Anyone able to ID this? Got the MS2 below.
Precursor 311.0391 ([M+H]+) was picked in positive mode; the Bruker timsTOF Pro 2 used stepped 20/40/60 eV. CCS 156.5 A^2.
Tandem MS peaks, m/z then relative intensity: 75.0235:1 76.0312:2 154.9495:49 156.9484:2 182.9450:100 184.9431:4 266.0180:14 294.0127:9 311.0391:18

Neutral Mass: 310.0317
Precursor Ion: C13H16BrN2O2+
Fragments: 266.0180 C12H13BrNO+, 182.9450 C7H4BrO+, 154.9495 C6H4Br+
Neutral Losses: CH3NO (formamide (or NH3 + CO)) to 266.0180
Formula: C13H15BrN2O2
Rdbe: 7
Groups: amide; benzene ring; piperidine; aryl bromide
Smiles: NC(=O)C1CCN(C(=O)c2ccccc2Br)CC1
